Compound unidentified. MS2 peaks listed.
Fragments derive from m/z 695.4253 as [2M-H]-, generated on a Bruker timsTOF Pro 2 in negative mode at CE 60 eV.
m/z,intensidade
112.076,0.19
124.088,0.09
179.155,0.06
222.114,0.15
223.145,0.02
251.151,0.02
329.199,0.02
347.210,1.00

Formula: C18H28N4O3
Which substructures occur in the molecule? carboxylic acid; amide
Resolved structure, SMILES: O=C(NC1CC(C(=O)O)CC1n1cc(C(C)(C)C)nn1)C1CCCC1
